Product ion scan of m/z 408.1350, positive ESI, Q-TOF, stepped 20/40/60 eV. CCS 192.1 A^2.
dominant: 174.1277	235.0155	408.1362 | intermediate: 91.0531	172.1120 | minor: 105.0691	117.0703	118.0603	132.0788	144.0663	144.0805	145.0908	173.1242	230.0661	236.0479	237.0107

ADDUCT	[M+Na]+
FORMULA	C20H23N3O3S
GROUPS	aniline nitrogen; sulfonamide; benzene ring; pyrrolidine
NAME	1-(1,2-benzoxazol-3-yl)-N-{1-[3-(pyrrolidin-1-yl)phenyl]ethyl}methanesulfonamide
SMILES	c1cccc2onc(CS(=O)(=O)NC(C)c3cccc(N4CCCC4)c3)c12
